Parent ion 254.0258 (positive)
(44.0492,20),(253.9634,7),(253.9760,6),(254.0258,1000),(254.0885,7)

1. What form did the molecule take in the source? [M+H]+
2. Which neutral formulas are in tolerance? C8H10Cl2FN3O (+0.1 ppm), C9H7F4NOS (+0.3 ppm), C9H8ClN5S (-1.5 ppm), C12H6F3NS (+4.8 ppm), C14H7NO2S (-4.8 ppm); 15 CHNOPSFCl formulas within 5 ppm
3. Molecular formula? C9H8ClN5S
4. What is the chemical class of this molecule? Benzothiadiazoles
5. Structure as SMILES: C1CN=C(Nc2c(Cl)ccc3nsnc23)N1
6. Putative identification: tizanidine
7. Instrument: Orbitrap ID-X
8. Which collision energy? NCE 20
